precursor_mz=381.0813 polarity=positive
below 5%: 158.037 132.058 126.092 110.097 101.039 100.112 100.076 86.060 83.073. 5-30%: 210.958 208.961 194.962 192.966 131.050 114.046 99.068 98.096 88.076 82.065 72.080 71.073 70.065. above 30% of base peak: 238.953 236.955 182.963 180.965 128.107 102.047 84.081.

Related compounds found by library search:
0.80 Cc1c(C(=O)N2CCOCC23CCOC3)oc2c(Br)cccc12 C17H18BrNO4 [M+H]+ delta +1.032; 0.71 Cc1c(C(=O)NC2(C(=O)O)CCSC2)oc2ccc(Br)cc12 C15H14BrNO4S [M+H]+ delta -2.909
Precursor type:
[M+H]+
Neutral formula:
C17H21BrN2O3
Substructure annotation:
amide, tertiary amine, benzene ring, morpholine, furan, aryl bromide
Candidate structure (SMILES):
c12cc(Br)ccc1oc(C(=O)NC(C)C1CN(C)CCO1)c2C
Which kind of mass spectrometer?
Bruker timsTOF Pro 2
Energy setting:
60 eV
Collision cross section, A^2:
194.5
